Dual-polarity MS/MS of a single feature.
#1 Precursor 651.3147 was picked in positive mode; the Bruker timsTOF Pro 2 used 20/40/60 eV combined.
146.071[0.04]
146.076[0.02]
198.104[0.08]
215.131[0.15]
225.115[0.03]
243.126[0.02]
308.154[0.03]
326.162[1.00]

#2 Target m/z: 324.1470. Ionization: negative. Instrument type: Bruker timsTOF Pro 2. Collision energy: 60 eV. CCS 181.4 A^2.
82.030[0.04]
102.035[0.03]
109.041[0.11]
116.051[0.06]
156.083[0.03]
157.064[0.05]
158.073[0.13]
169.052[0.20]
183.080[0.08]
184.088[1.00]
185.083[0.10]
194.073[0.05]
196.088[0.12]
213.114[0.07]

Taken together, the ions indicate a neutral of 325.1537 from 651.3147 as [2M+H]+; 325.1543 from 324.1470 as [M-H]-.
formula: C17H19N5O2
fragments: from the [2M+H]+ precursor, 326.162 C17H20N5O2+, 308.154 C17H18N5O+, 198.104 C12H12N3+, 146.071 C8H8N3+
smiles: c1(-c2n[nH]c(C3CCCN3C(=O)C3CCC(=O)N3)n2)ccccc1
